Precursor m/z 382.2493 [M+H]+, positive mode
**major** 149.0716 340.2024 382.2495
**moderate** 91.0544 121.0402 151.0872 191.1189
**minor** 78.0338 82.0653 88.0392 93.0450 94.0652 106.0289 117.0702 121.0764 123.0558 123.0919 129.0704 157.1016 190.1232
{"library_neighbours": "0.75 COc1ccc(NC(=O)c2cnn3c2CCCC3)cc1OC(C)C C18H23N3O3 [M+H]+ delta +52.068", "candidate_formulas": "C23H31N3O2 (+1.0 ppm), C17H37Cl2N5 (-1.5 ppm), C20H35ClF3N (+2.7 ppm), C20H35N3O2S (-7.8 ppm); 33 CHNOPSFCl formulas within 10 ppm", "formula": "C23H31N3O2", "fragments": "340.2024 C20H26N3O2+; 191.1189 C11H15N2O+; 151.0872 C8H11N2O+; 149.0716 C8H9N2O+; 121.0402 C6H5N2O+", "smiles": "c1nc(N(CC)C(C)C)ccc1C(=O)N1CCC(c2ccccc2)C(CO)C1", "instrument": "Bruker timsTOF Pro 2", "collision_energy": "stepped 20/40/60 eV", "ccs": "203.3"}
